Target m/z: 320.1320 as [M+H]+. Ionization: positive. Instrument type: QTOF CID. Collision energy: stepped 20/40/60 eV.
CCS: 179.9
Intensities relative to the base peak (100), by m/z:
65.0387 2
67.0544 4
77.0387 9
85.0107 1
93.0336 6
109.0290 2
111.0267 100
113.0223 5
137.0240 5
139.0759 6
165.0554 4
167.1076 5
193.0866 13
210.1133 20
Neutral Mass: 319.1242
Precursor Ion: C17H22NO3S+
Fragments: 210.1133 C11H16NO3+; 193.0866 C11H13O3+; 139.0759 C8H11O2+; 111.0267 C6H7S+; 77.0387 C6H5+
Diagnostic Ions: 77.0387 = phenyl
Formula: C17H21NO3S
Rdbe: 8
Groups: amide; benzene ring; thiophene
Name: 3,4-diethoxy-N-[1-(thiophen-2-yl)ethyl]benzamide
Smiles: CCOc1ccc(C(=O)NC(C)c2cccs2)cc1OCC
